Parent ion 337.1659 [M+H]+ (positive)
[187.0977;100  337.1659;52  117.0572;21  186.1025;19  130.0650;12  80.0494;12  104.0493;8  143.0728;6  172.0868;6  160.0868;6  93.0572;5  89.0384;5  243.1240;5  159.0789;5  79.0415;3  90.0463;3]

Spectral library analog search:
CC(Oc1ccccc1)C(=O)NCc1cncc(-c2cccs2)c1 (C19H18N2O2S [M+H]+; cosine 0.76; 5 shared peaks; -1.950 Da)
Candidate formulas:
C19H20N4O2 (0.0 ppm), C16H29FO2S2 (-2.0 ppm), C14H21ClN8 (+2.5 ppm), C13H26Cl2N6 (-2.9 ppm), C16H26F2O3S (+4.6 ppm); 23 CHNOPSFCl formulas within 5 ppm
Composition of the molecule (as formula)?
C19H20N4O2
Functional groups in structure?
amide; benzene ring; pyridine; pyrazole
2D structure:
n1c(-c2ccncc2)cc(CNC(=O)C(C)Oc2ccccc2)n1C
MS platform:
Orbitrap ID-X, MSn scans merged into one pseudo-MS2
Which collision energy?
stepped or merged NCE 20/40/45/60
